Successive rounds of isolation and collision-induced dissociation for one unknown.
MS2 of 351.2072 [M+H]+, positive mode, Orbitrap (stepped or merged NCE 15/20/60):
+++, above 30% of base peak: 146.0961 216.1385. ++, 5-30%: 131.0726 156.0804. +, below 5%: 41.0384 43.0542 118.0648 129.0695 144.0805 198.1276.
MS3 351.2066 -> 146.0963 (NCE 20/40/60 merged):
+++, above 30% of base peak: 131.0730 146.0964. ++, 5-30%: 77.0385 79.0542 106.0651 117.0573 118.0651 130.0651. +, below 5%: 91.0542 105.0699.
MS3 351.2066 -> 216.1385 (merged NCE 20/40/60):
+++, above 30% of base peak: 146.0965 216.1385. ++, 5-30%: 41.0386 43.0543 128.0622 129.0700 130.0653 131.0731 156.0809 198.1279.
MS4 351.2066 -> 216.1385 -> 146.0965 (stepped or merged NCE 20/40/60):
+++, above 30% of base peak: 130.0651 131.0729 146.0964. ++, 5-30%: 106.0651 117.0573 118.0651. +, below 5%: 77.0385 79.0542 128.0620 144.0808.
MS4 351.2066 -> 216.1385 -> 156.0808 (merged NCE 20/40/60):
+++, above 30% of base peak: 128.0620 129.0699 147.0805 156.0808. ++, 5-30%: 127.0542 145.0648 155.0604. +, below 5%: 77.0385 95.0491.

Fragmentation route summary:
C22H27N2O2+ -(C12H15NO2)-> C10H12N+
C22H27N2O2+ -(C8H9NO)-> C14H18NO+ -(C4H6O)-> C10H12N+
C22H27N2O2+ -(C8H9NO)-> C14H18NO+ -(C3H8O)-> C11H10N+
Give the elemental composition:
C22H26N2O2
Propose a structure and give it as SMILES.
CC(=O)N(c1ccccc1)C1CC(C)N(C(=O)C(C)C)c2ccccc21
Give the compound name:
N-[2-methyl-1-(2-methylpropanoyl)-3,4-dihydro-2H-quinolin-4-yl]-N-phenylacetamide
